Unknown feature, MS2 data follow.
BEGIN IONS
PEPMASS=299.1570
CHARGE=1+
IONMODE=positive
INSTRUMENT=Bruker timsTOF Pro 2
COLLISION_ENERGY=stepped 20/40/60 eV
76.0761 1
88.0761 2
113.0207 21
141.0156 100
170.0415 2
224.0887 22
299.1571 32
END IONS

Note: [M+H]+ assumed; M = 299.1570 - 1.0073 = 298.1497 Da.
Taking C15H20F2N2O2 from the 25 candidates at 10 ppm (+1.5 ppm error, RDBE 6).
Breaking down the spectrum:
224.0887 C12H12F2NO+, loss of C3H9NO
141.0156 C7H3F2O+, loss of C8H18N2O
113.0207 C6H3F2+, loss of C9H18N2O2
What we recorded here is 3-{[1-(2,4-difluorobenzoyl)piperidin-4-yl]oxy}propan-1-amine, with formula C15H20F2N2O2 and SMILES NCCCOC1CCN(C(=O)c2ccc(F)cc2F)CC1.
